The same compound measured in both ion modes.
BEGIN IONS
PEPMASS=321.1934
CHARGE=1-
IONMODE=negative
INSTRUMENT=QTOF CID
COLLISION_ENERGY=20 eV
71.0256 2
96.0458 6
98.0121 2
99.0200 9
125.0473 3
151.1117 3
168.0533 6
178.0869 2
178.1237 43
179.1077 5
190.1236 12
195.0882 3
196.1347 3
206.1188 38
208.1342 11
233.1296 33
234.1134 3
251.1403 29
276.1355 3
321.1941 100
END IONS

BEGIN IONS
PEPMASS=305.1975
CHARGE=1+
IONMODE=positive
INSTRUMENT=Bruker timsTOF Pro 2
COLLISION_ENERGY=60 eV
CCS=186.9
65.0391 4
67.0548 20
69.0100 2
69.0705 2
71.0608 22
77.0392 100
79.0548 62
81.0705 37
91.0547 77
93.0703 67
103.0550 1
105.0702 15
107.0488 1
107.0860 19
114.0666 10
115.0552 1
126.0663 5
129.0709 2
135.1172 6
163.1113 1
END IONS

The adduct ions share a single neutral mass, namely 322.2007 from 321.1934 as [M-H]-, 322.2008 from 305.1975 as [M+H-H2O]+.
1. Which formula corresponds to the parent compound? C16H26N4O3
2. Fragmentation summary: from the [M+H-H2O]+ precursor, 93.0703 C7H9+; 91.0547 C7H7+; 81.0705 C6H9+; 79.0548 C6H7+; 77.0392 C6H5+
3. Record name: 3-cyclohexyl-N-{[3-(dimethylamino)-1,2,4-oxadiazol-5-yl]methyl}-3-hydroxycyclobutane-1-carboxamide
4. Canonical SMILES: CN(C)c1noc(CNC(=O)C2CC(O)(C3CCCCC3)C2)n1
